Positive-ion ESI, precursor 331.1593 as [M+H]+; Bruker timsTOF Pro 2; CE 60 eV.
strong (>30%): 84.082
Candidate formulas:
C17H22N4OS (+1.8 ppm), C11H25Cl2FN6 (+5.6 ppm), C13H24F2O7 (+9.1 ppm); 46 CHNOPSFCl formulas within 10 ppm
Proposed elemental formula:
C17H22N4OS
Assign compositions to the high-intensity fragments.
84.082 C5H10N+
What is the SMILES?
c1(CN2CCCC2)nnc(SC2CCOC2)n1-c1ccccc1
Compound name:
3-(oxolan-3-ylsulfanyl)-4-phenyl-5-[(pyrrolidin-1-yl)methyl]-4H-1,2,4-triazole
